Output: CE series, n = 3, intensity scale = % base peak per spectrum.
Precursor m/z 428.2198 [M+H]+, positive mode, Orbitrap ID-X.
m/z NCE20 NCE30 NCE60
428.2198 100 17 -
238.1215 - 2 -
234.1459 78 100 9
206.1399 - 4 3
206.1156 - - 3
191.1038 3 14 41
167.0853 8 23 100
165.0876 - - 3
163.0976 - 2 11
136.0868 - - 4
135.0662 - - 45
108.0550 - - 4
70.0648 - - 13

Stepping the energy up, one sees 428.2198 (C24H26N7O+) lose its lead to 167.0853 (C13H11+).
1. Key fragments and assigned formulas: 234.1459 C10H16N7+; 191.1038 C8H11N6+; 167.0853 C13H11+; 70.0648 C4H8N+
2. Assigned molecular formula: C24H25N7O
3. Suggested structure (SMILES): C1CN(c2ncnc3c2nnn3CC)CCN1C(=O)Cc1ccc(-c2ccccc2)cc1
